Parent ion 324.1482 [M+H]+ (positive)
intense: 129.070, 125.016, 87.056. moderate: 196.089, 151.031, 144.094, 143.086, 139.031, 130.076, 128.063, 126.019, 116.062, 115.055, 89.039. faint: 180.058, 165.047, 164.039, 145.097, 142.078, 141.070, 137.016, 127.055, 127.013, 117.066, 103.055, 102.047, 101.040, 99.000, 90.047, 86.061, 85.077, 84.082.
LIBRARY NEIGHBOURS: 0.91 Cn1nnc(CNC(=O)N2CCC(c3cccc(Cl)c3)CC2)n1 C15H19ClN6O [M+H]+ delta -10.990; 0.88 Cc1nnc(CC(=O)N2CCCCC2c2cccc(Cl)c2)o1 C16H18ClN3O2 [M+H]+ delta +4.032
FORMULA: C16H22ClN3O2
FRAGMENTS: 151.031 C9H8Cl+, 144.094 C11H12+, 129.070 C10H9+, 128.063 C10H8+, 125.016 C7H6Cl+, 116.062 C9H8+, 115.055 C9H7+, 87.056 C3H7N2O+
DIAGNOSTIC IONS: 125.016 = chlorobenzyl
SMILES: CC(=O)NCCNC(=O)N1CCC(c2ccc(Cl)cc2)CC1
NAME: N-(2-{[4-(4-chlorophenyl)piperidine-1-carbonyl]amino}ethyl)acetamide
INSTRUMENT: Bruker timsTOF Pro 2
COLLISION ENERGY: 60 eV
CCS: 184.8
